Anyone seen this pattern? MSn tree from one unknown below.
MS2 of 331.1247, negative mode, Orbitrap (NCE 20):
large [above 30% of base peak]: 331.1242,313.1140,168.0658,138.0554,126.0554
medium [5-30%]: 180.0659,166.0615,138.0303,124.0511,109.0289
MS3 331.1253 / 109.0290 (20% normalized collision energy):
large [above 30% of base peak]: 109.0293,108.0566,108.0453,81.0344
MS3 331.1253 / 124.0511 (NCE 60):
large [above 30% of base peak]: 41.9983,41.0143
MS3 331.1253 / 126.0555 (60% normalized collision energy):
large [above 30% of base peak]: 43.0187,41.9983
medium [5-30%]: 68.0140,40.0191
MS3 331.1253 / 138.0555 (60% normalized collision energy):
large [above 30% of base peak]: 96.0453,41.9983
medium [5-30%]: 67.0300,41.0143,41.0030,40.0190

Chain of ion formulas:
C12H19N4O7-, minus C6H14N4O5 gives C6H5O2-
C12H19N4O7-, minus C7H13NO6 gives C5H6N3O-
C12H19N4O7-, minus C6H11N3O5 gives C6H8NO2-
C12H19N4O7-, minus C5H11N3O5 gives C7H8NO2-
Adduct	[M-H]-
Formula	C12H20N4O7
Class	Carboxylic acid derivatives
Name	Zanamivir
Smiles	CC(=O)NC1C(N=C(N)N)C=C(C(=O)O)OC1C(O)C(O)CO
